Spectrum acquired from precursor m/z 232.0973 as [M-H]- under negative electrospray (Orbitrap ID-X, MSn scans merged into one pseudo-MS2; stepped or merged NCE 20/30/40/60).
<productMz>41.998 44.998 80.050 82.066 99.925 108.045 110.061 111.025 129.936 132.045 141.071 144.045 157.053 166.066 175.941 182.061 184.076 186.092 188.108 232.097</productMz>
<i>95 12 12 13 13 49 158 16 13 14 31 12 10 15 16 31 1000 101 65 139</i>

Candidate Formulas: C11H17F2NS (-1.7 ppm), C7H16N5O2P (+1.8 ppm), C13H15NO3 (-2.6 ppm), C8H15F4NO2 (+2.9 ppm), C6H12FN7O2 (+4.0 ppm); 6 CHNOPSFCl formulas within 5 ppm
Formula: C13H15NO3
Fragments: 186.092 C12H12NO-, 184.076 C12H10NO-, 110.061 C6H8NO-
Name: 1-benzoylpiperidine-2-carboxylic acid
Smiles: O=C(O)C1CCCCN1C(=O)c1ccccc1
